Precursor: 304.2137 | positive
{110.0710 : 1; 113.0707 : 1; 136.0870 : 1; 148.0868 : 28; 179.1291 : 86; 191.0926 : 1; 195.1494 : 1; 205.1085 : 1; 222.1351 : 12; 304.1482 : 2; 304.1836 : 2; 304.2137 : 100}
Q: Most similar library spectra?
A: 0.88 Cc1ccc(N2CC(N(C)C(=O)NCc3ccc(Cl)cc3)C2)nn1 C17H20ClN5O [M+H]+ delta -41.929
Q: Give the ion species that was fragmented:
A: [M+H]+
Q: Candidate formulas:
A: C16H25N5O (+1.7 ppm), C13H26FN5O2 (-2.1 ppm), C16H33NS2 (+3.2 ppm); 5 CHNOPSFCl formulas within 5 ppm
Q: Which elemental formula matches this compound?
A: C16H25N5O
Q: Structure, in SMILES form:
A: Cc1ccc(N2CC(N(C)C(=O)NC3CCCCC3)C2)nn1
Q: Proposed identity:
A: 1-cyclohexyl-3-methyl-3-[1-(6-methylpyridazin-3-yl)azetidin-3-yl]urea
Q: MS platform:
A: Orbitrap ID-X
Q: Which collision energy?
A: NCE 20%
